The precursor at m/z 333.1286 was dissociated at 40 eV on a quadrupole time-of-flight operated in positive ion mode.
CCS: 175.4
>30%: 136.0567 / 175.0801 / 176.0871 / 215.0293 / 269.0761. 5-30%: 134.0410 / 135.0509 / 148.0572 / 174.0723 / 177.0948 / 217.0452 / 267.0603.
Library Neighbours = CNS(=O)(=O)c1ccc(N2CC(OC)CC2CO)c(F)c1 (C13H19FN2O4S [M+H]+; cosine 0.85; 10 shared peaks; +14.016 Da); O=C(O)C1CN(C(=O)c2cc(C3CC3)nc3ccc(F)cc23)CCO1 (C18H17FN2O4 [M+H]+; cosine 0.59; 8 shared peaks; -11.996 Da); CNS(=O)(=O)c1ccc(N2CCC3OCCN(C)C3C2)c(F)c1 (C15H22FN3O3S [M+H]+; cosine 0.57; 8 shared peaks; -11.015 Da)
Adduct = [M+H]+
Neutral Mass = 332.1206
Formula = C14H21FN2O4S
Fragments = 269.0761 C12H14FN2O2S+, 215.0293 C8H8FN2O2S+, 136.0567 C8H7FN+
Smiles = CNS(=O)(=O)c1ccc(N2CC(OC)CC2COC)c(F)c1
